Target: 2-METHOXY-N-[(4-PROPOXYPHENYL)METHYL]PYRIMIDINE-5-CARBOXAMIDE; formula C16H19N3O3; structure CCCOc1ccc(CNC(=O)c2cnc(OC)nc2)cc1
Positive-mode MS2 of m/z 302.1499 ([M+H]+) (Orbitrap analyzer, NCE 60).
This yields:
productMz: 54.034; rel_int: 2
productMz: 55.018; rel_int: 7
productMz: 82.028; rel_int: 5
productMz: 95.049; rel_int: 6
productMz: 96.044; rel_int: 3
productMz: 100.039; rel_int: 6
productMz: 107.049; rel_int: 100
productMz: 122.060; rel_int: 19
productMz: 139.050; rel_int: 7
